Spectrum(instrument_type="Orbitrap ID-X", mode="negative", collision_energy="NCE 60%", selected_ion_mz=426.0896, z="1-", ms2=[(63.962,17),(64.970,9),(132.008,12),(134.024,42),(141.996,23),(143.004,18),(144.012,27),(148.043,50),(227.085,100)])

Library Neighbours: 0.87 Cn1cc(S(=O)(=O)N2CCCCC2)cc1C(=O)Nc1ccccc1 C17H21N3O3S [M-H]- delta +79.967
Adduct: [M+Cl]-
Formula: C18H21N3O5S
Fragments: 64.970 HO2S-; 63.962 O2S-
Rdbe: 10
Groups: amide; sulfonamide; benzene ring; piperidine
Smiles: Cn1cc(S(=O)(=O)N2CCCCC2)cc1C(=O)Nc1ccc2c(c1)OCO2
